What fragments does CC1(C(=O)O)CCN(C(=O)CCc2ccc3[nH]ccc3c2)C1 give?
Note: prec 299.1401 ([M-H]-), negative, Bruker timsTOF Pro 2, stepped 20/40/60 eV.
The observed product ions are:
mass/charge	intensity	Ion
128.0718	522	C6H10NO2-
129.0577	22
142.0668	178	C10H8N-
170.0609	34	C11H8NO-
187.0881	143	C11H11N2O-
255.1507	413	C16H19N2O-
299.1403	1000	C17H19N2O3-
CCS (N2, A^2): 165.1
